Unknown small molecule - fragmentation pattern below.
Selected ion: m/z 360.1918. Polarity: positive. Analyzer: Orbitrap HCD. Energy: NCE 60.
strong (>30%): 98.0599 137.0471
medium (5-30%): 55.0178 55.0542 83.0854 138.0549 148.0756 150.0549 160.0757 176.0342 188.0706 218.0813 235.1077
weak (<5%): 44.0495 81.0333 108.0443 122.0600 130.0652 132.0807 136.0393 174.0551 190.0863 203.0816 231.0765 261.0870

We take [M+H]+, so the intact neutral weighs 360.1918 - 1.0073 = 359.1845 Da.
We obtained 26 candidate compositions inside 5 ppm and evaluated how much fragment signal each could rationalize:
C19H25N3O4 0.0 ppm, 100%
C10H27FN7O4P -0.3 ppm, 83%
C14H26ClN7O2 +2.4 ppm, 84%
The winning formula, C19H25N3O4, shows a 0.0 ppm deviation and RDBE 9.
Fragment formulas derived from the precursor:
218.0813 C12H12NO3+, loss of C7H14N2O
188.0706 C11H10NO2+, loss of C8H16N2O2
137.0471 C7H7NO2+, loss of C12H19N2O2
98.0599 C5H8NO+, loss of C14H18N2O3
55.0542 C4H7+, loss of C15H19N3O4
Cleaved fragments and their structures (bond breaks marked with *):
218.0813 *CC1CC(=O)N(c2ccc3c(c2)OCO3)C1
137.0471 *N(*)c1ccc2c(c1)OCO2
98.0599 *CC1CC(=O)N(*)C1
We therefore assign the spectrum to O=C(NCC1CC(=O)N(c2ccc3c(c2)OCO3)C1)NC1CCCCC1, a compound of formula C19H25N3O4.
